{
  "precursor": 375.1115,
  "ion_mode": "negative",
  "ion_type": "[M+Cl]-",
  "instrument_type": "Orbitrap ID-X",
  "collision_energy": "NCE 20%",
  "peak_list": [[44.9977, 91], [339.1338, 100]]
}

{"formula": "C19H20N2O4", "precursor_ion": "C19H20ClN2O4-", "smiles": "CCOc1ccc(C(=O)Nc2ccc3c(c2)CC(=O)N3)cc1OCC"}
